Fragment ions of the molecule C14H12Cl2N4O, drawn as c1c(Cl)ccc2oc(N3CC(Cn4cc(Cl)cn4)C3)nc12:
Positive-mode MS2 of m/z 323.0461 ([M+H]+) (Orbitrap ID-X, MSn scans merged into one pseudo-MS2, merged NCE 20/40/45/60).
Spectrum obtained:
52.0181 3
65.0385 3
72.9838 5
75.0228 4
98.9995 23
115.0057 18
119.0603 6
123.9947 5
125.0026 5
126.9944 9
129.0101 4
139.0057 6
152.9975 7
154.0053 5
155.0369 51
181.0163 77
185.0709 3
186.0787 3
221.0477 100
323.0461 93
